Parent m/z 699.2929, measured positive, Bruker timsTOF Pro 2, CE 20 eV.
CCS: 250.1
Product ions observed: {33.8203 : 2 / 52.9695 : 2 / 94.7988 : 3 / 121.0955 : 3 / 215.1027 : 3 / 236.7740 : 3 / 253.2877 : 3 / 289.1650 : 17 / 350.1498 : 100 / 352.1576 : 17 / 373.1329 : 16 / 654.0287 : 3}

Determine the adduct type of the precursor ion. [2M+H]+. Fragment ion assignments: 350.1498 C20H20N3O3+. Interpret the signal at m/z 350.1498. C20H20N3O3+. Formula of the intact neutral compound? C20H19N3O3. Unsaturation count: 13. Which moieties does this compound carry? amide, methoxy, benzene ring, pyridine. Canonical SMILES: COC(C)C(=O)Nc1cccc(NC(=O)c2ccc3ccccc3n2)c1. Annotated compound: N-[3-(2-methoxypropanamido)phenyl]quinoline-2-carboxamide.
